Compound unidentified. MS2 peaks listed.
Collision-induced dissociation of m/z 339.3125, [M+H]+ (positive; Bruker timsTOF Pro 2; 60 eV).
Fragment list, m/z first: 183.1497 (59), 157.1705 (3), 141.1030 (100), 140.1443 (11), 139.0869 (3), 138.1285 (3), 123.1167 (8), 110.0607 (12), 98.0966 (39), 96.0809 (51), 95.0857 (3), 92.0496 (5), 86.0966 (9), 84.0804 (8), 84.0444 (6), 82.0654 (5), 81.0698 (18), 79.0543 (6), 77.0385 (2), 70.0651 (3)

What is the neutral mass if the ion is [M+H]+? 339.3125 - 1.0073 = 338.3052 Da.
How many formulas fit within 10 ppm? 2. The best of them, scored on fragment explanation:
C19H38N4O +2.0 ppm, 98%
C12H35FN10 +6.5 ppm, 20%
m/z 141.1030 -> C7H13N2O+ (from C19H38N4O); no match within C12H35FN10.
We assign C19H38N4O, which fits the MS/MS peaks best (+2.0 ppm; RDBE = 3).
Top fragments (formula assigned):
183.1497 C10H19N2O+, loss of C9H20N2
141.1030 C7H13N2O+, loss of C12H26N2
98.0966 C6H12N+, loss of C13H27N3O
96.0809 C6H10N+, loss of C13H29N3O
81.0698 C6H9+, loss of C13H30N4O
Explained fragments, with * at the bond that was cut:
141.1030 *C(=O)NCC1CCCN(*)C1
96.0809 *CC1CCCN(*)C1
The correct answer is 3-{[1-(propan-2-yl)piperidin-3-yl]methyl}-1-(2,2,6,6-tetramethylpiperidin-4-yl)urea, C19H38N4O, SMILES CC(C)N1CCCC(CNC(=O)NC2CC(C)(C)NC(C)(C)C2)C1.
